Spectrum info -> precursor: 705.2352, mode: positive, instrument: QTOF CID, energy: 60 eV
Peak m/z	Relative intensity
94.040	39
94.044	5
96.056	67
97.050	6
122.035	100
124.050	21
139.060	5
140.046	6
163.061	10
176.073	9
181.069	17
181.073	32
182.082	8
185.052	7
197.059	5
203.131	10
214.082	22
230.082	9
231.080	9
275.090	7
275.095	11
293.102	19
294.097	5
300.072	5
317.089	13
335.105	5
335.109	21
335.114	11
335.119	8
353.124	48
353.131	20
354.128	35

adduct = [2M+H]+
formula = C16H15F3N4O2
fragments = 163.061 C7H7N4O+; 139.060 C5H7N4O+; 124.050 C5H6N3O+; 122.035 C5H4N3O+; 96.056 C4H6N3+; 94.040 C4H4N3+
smiles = O=C(c1nccnc1N)N1CC(O)CC1c1cccc(C(F)(F)F)c1
name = 1-(3-aminopyrazine-2-carbonyl)-5-[3-(trifluoromethyl)phenyl]pyrrolidin-3-ol
